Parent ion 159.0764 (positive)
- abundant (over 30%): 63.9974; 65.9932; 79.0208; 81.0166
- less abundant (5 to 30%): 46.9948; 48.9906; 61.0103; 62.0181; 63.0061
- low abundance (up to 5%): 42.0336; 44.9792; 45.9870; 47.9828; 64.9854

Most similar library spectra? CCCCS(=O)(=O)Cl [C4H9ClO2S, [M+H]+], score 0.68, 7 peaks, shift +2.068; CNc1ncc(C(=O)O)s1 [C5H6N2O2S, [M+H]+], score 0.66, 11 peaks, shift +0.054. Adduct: [M+H]+. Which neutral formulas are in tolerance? C6H10N2O3 (-0.1 ppm). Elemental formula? C6H10N2O3. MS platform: Orbitrap ID-X. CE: 60% (normalized).
